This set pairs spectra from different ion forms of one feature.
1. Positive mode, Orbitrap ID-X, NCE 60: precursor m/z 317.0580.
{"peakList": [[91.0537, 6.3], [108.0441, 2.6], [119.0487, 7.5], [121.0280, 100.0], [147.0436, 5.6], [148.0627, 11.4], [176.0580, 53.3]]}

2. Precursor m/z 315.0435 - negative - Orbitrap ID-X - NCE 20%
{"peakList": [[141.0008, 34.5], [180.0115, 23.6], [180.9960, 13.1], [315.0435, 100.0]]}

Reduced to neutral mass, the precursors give 316.0507 from 317.0580 as [M+H]+; 316.0508 from 315.0435 as [M-H]-.
{"formula": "C15H12N2O4S", "fragments": "from the [M-H]- precursor, 180.9960 C8H5O3S-, 180.0115 C8H6NO2S-, 141.0008 C6H5O2S-", "smiles": "O=C1NN=C(CS(=O)(=O)c2ccccc2)Oc2ccccc21"}
